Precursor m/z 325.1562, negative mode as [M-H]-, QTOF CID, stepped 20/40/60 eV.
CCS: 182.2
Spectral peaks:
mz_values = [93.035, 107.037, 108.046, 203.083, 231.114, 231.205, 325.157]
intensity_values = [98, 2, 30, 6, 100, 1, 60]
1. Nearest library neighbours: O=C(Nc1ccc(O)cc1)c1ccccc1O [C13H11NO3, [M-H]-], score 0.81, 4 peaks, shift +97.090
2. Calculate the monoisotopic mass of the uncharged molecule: 326.1630
3. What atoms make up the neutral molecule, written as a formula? C19H22N2O3
4. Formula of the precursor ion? C19H21N2O3-
5. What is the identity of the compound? 6-methyl-4-oxo-N-(2-phenoxycyclohexyl)-1,4-dihydropyridine-3-carboxamide
6. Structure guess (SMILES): Cc1cc(=O)c(C(=O)NC2CCCCC2Oc2ccccc2)c[nH]1
